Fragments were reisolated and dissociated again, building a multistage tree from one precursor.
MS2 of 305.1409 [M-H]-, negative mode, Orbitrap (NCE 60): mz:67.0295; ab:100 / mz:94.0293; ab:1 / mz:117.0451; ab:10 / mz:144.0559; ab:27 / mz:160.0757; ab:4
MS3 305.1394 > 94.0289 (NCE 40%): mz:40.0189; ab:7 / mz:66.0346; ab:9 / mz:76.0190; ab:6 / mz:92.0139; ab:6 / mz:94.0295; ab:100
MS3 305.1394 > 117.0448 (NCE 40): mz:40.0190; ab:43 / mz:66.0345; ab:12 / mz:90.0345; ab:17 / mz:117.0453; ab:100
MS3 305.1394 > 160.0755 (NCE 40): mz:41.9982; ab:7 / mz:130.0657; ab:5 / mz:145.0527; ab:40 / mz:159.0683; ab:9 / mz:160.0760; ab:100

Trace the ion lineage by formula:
C18H17N4O- -(C10H9O)-> C8H8N4-
Q: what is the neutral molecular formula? C18H18N4O. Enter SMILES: c1(-n2cccn2)ccc(C(=O)Nc2c(C)cc(C)cc2C)cn1.
